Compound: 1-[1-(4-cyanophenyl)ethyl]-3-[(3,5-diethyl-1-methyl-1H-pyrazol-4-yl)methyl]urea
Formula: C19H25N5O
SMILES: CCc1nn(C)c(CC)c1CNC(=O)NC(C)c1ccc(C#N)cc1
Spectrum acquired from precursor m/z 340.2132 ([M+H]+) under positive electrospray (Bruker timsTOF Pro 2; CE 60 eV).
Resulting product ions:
Mid-size peaks (5 to 30%): 70.065, 82.065, 83.061 [C4H7N2+], 94.065 [C6H8N+], 95.061, 109.076 [C6H9N2+], 111.092 [C6H11N2+], 121.076 [C7H9N2+], 135.092 [C8H11N2+], 136.100 [C8H12N2+], 194.129 [C10H16N3O+]. Big peaks (over 30%): 123.092 [C7H11N2+], 137.108 [C8H13N2+], 139.124 [C8H15N2+], 151.124 [C9H15N2+].
